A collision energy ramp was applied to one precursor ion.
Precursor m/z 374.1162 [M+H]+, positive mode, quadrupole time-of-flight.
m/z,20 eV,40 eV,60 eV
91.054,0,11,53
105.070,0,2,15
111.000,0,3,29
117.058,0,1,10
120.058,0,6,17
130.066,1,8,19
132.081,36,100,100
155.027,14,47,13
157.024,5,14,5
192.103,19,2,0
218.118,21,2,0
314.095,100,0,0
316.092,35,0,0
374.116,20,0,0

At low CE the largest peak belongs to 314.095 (C18H17ClNO2+); by high CE, 132.081 (C9H10N+) is largest.
Fragments	314.095 C18H17ClNO2+, 218.118 C13H16NO2+, 192.103 C11H14NO2+, 155.027 C8H8ClO+, 132.081 C9H10N+, 130.066 C9H8N+, 117.058 C8H7N+, 111.000 C6H4Cl+
Formula	C20H20ClNO4
Smiles	COC(=O)C1c2ccccc2CCN1C(=O)C(C)Oc1ccccc1Cl
Name	methyl 2-[2-(2-chlorophenoxy)propanoyl]-1,2,3,4-tetrahydroisoquinoline-1-carboxylate
